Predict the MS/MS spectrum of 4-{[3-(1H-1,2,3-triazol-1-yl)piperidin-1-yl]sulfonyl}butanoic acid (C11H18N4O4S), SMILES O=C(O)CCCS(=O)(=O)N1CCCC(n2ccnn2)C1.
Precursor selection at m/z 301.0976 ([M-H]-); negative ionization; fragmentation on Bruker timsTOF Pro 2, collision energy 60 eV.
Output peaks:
68.0253 ... 100
123.0927 ... 76
101.0252 ... 23
63.9624 ... 20
64.9704 ... 15
81.0445 ... 6
121.0777 ... 3
93.9966 ... 2
